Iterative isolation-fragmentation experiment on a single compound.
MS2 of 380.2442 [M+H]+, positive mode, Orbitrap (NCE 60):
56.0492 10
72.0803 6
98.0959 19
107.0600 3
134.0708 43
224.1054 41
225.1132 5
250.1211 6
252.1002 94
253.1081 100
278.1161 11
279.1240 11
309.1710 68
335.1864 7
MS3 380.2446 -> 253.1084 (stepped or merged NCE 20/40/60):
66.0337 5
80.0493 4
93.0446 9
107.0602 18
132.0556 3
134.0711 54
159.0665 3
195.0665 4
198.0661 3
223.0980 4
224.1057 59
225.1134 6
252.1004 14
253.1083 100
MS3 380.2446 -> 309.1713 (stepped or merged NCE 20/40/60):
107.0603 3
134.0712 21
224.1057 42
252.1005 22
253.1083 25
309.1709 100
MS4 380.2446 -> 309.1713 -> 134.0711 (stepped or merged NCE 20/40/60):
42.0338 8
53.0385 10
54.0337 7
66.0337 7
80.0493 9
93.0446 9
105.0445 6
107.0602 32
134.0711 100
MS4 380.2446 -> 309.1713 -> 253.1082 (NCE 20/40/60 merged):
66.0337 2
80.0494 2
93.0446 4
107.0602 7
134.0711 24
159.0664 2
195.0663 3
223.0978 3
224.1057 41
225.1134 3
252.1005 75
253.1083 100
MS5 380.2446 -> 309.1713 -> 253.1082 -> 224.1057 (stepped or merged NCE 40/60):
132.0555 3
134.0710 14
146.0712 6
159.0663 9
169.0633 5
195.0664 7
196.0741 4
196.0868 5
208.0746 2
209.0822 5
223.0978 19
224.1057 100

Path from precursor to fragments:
C22H30N5O+ -(C8H17N)-> C14H13N4O+
C22H30N5O+ -(C4H9N)-> C18H21N4O+ -(C4H8)-> C14H13N4O+ -(CHO)-> C13H12N4+
FORMULA: C22H29N5O
NAME: 1-[2-(4-BUTOXYPHENYL)PYRAZOLO[1,5-A]PYRAZIN-4-YL]-4-ETHYLPIPERAZINE
SMILES: CCCCOc1ccc(-c2cc3c(N4CCN(CC)CC4)nccn3n2)cc1
